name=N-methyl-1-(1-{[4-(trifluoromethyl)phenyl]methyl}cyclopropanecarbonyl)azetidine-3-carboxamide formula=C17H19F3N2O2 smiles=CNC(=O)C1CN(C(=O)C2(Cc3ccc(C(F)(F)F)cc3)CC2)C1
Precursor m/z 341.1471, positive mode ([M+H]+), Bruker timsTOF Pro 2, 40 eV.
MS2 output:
mzs = [115.0550,128.0622,130.0784,133.0458,135.0612,153.0517,159.0423,159.0611,164.0442,171.0421,177.0518,179.0677,185.0578,197.0576,199.0736,227.0683]
intensities = [7,5,21,6,6,26,72,79,24,8,7,100,11,8,96,6]
ion = ["","C10H8+","","","","","C8H6F3+","","","C9H6F3+","","","C10H8F3+","C11H8F3+","C11H10F3+","C12H10F3O+"]
Ion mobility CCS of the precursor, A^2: 176.1
